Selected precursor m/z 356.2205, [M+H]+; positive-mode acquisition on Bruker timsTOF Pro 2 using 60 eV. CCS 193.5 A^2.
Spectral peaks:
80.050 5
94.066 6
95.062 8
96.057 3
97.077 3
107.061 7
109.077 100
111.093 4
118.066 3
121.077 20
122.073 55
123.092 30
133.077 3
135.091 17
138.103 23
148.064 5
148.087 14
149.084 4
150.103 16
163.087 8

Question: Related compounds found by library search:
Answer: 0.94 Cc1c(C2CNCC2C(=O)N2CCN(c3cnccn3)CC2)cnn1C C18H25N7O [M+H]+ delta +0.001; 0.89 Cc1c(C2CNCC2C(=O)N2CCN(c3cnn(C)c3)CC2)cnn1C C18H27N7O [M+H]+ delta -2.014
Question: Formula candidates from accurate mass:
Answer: C18H25N7O (+3.3 ppm), C23H27F2N (+5.8 ppm), C15H35ClN3O2P (-6.5 ppm), C17H32F3NOS (-6.9 ppm), C17H29N3O5 (+7.0 ppm); 33 CHNOPSFCl formulas within 10 ppm
Question: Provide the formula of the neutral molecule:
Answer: C18H25N7O
Question: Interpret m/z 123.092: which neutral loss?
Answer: C11H15N5O
Question: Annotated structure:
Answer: C1CN(c2ncccn2)CCN1C(=O)C1CNCC1c1cnn(C)c1C
Question: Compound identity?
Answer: 2-{4-[(3R,4S)-4-(1,5-dimethyl-1H-pyrazol-4-yl)pyrrolidine-3-carbonyl]piperazin-1-yl}pyrimidine
